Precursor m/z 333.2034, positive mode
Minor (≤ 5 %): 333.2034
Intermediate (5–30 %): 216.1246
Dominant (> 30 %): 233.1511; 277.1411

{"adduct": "[M+H]+", "neutral_mass": "332.1961", "candidate_formulas": "C16H24N6O2 (+0.1 ppm), C11H27F3N6S (-2.6 ppm), C15H28F4O3 (-4.0 ppm); 14 CHNOPSFCl formulas within 5 ppm", "formula": "C16H24N6O2", "fragments": "277.1411 C12H17N6O2+, 233.1511 C11H17N6+, 216.1246 C11H14N5+", "rdbe": "8", "groups": "carbamate, piperidine", "smiles": "Cc1nnc2c(N3CCC(NC(=O)OC(C)(C)C)CC3)nccn12", "name": "tert-butyl n-(1-{3-methyl-[1,2,4]triazolo[4,3-a]pyrazin-8-yl}piperidin-4-yl)carbamate", "instrument": "Orbitrap ID-X", "collision_energy": "15% (normalized)"}
